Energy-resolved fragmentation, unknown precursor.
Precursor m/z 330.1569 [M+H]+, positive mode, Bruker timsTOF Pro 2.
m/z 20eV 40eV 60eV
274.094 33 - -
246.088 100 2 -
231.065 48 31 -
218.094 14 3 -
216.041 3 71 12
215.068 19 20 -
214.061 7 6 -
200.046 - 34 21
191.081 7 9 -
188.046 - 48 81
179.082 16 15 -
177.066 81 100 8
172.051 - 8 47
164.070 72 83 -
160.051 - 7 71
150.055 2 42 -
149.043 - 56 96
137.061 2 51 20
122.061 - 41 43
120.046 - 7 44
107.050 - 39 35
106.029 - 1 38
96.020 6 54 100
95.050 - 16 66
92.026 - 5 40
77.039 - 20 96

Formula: C16H19N5O3
Smiles: COc1ccc(-c2noc(-c3cn(C(C)(C)C)nn3)n2)c(OC)c1
Name: 5-(1-tert-butyl-1H-1,2,3-triazol-4-yl)-3-(2,4-dimethoxyphenyl)-1,2,4-oxadiazole
